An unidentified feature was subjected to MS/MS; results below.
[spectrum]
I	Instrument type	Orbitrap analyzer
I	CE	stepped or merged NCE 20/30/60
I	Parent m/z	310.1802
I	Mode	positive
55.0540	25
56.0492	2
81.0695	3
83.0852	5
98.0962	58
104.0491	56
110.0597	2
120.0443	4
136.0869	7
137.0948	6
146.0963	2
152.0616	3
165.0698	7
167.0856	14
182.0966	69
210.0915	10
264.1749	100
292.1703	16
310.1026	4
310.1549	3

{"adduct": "[M+H]+", "neutral_mass": "309.1729", "precursor_ion": "C20H24NO2+", "fragments": "264.1749 C19H22N+, 182.0966 C13H12N+, 98.0962 C6H12N+", "formula": "C20H23NO2", "rdbe": "10", "groups": "amide, alcohol, benzene ring", "name": "Benzenamine, N-cyclohexyl-alpha-hydroxy-alpha-phenyl-", "smiles": "O=C(NC1CCCCC1)C(O)(c1ccccc1)c1ccccc1"}
